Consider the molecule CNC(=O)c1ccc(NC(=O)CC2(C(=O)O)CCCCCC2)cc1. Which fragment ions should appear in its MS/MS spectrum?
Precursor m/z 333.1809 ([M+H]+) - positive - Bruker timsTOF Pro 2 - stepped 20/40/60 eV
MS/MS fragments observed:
strong (>30%): 287.176 [C17H23N2O2+] 120.045 [C7H6NO+] 333.182 [C18H25N2O4+] 151.088 [C8H11N2O+] 95.086 [C7H11+] 315.171 [C18H23N2O3+]
medium (5-30%): 177.067 [C9H9N2O2+] 121.077 [C7H9N2+] 94.066 [C6H8N+] 92.051 [C6H6N+] 193.098 [C10H13N2O2+] 146.024 [C8H4NO2+] 91.055 93.071 [C7H9+] 67.055 [C5H7+] 77.039 [C6H5+]
